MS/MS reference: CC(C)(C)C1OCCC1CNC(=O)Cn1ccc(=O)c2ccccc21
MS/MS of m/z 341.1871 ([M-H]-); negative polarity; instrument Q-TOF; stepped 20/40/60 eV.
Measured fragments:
MZ,RA
341.188,1.00
158.061,0.87
144.046,0.28
157.054,0.14
128.051,0.12
102.035,0.06
130.065,0.02
Ion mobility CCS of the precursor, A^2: 186.8
